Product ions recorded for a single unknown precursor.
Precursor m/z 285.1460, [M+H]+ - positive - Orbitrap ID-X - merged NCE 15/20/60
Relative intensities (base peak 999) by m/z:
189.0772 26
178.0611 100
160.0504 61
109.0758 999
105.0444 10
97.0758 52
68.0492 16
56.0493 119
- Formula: C14H16N6O
- Enter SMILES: Cc1ccn2ncc(C(=O)NCc3cnn(C)c3C)c2n1
